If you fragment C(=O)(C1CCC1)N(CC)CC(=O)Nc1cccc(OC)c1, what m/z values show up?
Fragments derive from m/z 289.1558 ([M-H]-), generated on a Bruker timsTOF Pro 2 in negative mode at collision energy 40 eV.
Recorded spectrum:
(207.1138, 57) = C11H15N2O2-, (134.0249, 98) = C7H4NO2-, (122.0615, 100) = C7H8NO-, (112.0772, 3) = C6H10NO-, (107.0384, 57) = C6H5NO-
Collision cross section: 175.4
